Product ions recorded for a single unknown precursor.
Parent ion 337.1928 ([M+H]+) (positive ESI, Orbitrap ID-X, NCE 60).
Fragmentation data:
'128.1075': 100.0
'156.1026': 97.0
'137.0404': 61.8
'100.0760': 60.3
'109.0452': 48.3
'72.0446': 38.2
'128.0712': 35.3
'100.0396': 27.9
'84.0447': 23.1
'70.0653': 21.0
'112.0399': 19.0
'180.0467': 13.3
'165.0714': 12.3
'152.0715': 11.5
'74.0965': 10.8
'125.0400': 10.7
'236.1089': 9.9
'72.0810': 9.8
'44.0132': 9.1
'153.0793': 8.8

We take [M+H]+, so the intact neutral weighs 337.1928 - 1.0073 = 336.1855 Da.
My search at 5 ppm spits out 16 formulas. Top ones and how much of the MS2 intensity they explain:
C18H25FN2O3 +1.8 ppm, 100%
C10H24N8O5 -4.3 ppm, 73%
C18H28N2O2S -4.8 ppm, 75%
C12H26FN6O2P +4.9 ppm, 87%
The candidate C18H25FN2O3 wins on explained fragment intensity; error +1.8 ppm, RDBE 7.
Main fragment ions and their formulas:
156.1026 C8H14NO2+, loss of C10H12FNO
137.0404 C8H6FO+, loss of C10H20N2O2
128.1075 C7H14NO+, loss of C11H12FNO2
128.0712 C6H10NO2+, loss of C12H16FNO
109.0452 C7H6F+, loss of C11H20N2O3; fluorobenzyl
100.0760 C5H10NO+, loss of C13H16FNO2
72.0446 C3H6NO+, loss of C15H20FNO2
Cleavage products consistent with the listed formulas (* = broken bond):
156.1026 *C(=O)CCC(=O)N(CC)CC
128.1075 *CCC(=O)N(CC)CC
100.0760 *C(=O)N(CC)CC
Formula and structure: C18H25FN2O3; CCN(CC)C(=O)CCC(=O)N1CCC(Oc2cccc(F)c2)C1
